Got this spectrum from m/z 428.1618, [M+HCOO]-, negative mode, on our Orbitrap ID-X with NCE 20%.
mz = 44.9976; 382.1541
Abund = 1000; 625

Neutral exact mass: 383.1634. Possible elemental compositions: C24H21N3O2 (+0.6 ppm), C17H31Cl2NO4 (+1.5 ppm), C11H26ClN9O2S (+4.5 ppm), C17H18FN9O (+4.6 ppm); 43 CHNOPSFCl formulas within 5 ppm. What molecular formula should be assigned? C24H21N3O2. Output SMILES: Cc1cc(NC(=O)c2cccn(Cc3ccccc3C)c2=O)c2ccccc2n1.
